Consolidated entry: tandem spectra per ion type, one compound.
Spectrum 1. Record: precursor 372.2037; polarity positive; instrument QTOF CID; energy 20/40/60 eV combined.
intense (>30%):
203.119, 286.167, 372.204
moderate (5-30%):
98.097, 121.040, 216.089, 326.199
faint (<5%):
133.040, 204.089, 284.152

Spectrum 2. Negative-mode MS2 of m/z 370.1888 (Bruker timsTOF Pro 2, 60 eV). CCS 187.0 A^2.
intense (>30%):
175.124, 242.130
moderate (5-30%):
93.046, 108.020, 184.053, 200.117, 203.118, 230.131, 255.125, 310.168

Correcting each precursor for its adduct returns 371.1964 from 372.2037 as [M+H]+, 371.1961 from 370.1888 as [M-H]-.
{"formula": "C19H25N5O3", "fragments": "from the [M+H]+ precursor, 326.199 C18H24N5O+, 286.167 C15H20N5O+, 216.089 C10H10N5O+, 203.119 C12H15N2O+, 121.040 C6H5N2O+", "smiles": "CC(C)(C(=O)O)n1cc(NC(=O)c2ccc(N3CCCCCC3)nc2)cn1"}
